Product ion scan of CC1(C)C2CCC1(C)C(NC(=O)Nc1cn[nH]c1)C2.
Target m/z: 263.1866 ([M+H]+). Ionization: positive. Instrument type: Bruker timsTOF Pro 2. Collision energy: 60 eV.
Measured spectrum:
strong (>30%): 110.0353 81.0706 79.0547
medium (5-30%): 95.0861 82.0405 77.0391
weak (<5%): 93.0698 91.0547 84.0561
